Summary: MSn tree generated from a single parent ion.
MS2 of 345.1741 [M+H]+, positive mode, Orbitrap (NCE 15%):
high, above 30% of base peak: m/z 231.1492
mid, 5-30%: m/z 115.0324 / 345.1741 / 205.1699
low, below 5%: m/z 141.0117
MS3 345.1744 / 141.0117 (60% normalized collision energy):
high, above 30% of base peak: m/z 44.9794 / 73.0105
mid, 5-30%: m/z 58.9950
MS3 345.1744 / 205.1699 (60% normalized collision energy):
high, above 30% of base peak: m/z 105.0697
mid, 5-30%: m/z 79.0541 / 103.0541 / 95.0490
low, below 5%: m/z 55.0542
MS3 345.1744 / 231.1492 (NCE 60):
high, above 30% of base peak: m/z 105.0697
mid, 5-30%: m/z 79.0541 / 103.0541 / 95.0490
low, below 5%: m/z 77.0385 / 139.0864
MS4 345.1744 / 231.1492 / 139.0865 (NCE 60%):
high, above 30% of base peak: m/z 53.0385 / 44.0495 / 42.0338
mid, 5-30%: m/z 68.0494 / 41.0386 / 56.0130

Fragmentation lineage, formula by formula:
C18H25N4OS+, minus C13H20N2 gives C5H5N2OS+
C18H25N4OS+, minus C5H4N2OS gives C13H21N2+
C18H25N4OS+, minus C4H6N2S gives C14H19N2O+, minus C7H8 gives C7H11N2O+
1. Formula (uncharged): C18H24N4OS
2. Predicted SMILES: Cc1cnc(NC(=O)NC2CCN(CCc3ccccc3)CC2)s1
